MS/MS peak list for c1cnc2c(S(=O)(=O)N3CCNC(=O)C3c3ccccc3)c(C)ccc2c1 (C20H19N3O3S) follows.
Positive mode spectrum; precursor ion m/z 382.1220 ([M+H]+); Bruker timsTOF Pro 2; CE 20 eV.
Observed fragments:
w (below 5%): 382.1223, 188.0169. m (5-30%): 176.0946, 175.0870. s (above 30% of base peak): 208.0432, 190.0325.
